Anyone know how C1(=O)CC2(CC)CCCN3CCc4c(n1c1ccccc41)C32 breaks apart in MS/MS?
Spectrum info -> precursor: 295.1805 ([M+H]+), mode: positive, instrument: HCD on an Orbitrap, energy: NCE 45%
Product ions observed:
strong (>30%): 44.050 [C2H6N+] 70.065 [C4H8N+] 84.081 [C5H10N+] 238.123 [C16H16NO+] 266.154 [C18H20NO+] 295.181 [C19H23N2O+]
medium (5-30%): 144.081 [C10H10N+] 152.107 [C9H14NO+] 197.084 [C13H11NO+] 223.100 [C15H13NO+] 224.132 [C15H16N2+] 225.115 [C15H15NO+] 226.123 [C15H16NO+] 252.139 [C17H18NO+] 253.171 [C17H21N2+] 264.139 [C18H18NO+]
